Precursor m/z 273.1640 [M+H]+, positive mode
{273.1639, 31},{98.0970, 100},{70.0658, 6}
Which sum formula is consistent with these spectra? C13H24N2O2S. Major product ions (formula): 98.0970 C6H12N+, 70.0658 C4H8N+. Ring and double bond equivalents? 3. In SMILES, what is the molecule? CN1CCCCC1C(=O)NC1(CO)CCSCC1. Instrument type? Bruker timsTOF Pro 2. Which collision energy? 20/40/60 eV combined. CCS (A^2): 166.9.
